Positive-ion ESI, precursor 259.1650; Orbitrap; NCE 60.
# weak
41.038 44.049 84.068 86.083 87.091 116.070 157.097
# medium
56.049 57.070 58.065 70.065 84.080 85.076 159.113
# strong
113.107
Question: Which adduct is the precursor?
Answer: [M+H]+
Question: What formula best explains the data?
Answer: C12H22N2O4
Question: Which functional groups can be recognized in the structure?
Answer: carboxylic acid; tertiary amine; carbamate; piperazine
Question: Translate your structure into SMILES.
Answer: CC(C(=O)O)N1CCN(C(=O)OC(C)(C)C)CC1
